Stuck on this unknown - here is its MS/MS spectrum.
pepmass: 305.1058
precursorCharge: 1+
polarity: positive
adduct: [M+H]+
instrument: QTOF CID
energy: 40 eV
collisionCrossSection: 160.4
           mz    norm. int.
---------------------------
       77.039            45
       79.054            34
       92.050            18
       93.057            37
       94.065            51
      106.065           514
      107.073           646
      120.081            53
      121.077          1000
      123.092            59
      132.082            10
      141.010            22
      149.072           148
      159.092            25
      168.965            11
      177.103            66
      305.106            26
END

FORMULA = C16H17ClN2O2
SMILES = c1cc(Cl)ccc1OCCC(=O)NCc1ccc(C)nc1
